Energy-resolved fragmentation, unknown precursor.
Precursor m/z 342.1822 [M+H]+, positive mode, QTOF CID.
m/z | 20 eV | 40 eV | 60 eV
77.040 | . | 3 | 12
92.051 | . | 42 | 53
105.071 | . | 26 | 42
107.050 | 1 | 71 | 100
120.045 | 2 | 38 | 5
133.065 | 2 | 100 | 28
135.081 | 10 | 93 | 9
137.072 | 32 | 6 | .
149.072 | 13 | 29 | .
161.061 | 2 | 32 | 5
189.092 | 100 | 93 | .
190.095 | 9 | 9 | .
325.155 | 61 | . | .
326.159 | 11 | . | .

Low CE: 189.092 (C12H13O2+) most intense. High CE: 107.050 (C7H7O+) most intense.
Fragments: 325.155 C19H21N2O3+; 189.092 C12H13O2+; 161.061 C10H9O2+; 149.072 C8H9N2O+; 137.072 C7H9N2O+; 135.081 C9H11O+; 133.065 C9H9O+; 120.045 C7H6NO+
Formula: C19H23N3O3
Smiles: CCOc1ccc(CC(CNC(=O)c2cccc(C)n2)C(N)=O)cc1
